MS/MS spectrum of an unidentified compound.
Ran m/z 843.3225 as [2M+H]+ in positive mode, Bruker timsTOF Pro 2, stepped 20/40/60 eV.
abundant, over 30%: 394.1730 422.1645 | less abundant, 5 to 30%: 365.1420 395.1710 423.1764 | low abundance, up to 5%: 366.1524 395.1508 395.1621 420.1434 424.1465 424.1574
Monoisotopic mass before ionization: 421.1572. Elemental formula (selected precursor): C44H47N10O4S2+. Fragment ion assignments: 422.1645 C22H24N5O2S+. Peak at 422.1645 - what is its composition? C22H24N5O2S+. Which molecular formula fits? C22H23N5O2S. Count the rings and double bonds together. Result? 14. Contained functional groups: amide, lactam, benzene ring, pyridine, piperazine, thiazole. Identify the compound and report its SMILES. CC(C)c1ccc(-c2nc(C(=O)Nc3ccc(N4CCNC(=O)C4)nc3)cs2)cc1.
